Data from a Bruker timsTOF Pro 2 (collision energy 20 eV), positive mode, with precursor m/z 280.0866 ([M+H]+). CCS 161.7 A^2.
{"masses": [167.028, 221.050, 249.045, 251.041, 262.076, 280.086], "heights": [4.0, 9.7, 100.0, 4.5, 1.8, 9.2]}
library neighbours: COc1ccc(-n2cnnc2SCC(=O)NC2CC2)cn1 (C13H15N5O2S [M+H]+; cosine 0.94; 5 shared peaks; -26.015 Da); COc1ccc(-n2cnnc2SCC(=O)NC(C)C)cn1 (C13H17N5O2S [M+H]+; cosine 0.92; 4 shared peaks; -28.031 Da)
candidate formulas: C11H13N5O2S (+1.2 ppm), C11H10FN5O3 (+9.2 ppm), C13H11F2N3O2 (-9.4 ppm); 31 CHNOPSFCl formulas within 10 ppm
formula: C11H13N5O2S
smiles: n1ncn(-c2ccc(OC)nc2)c1SCC(=O)NC
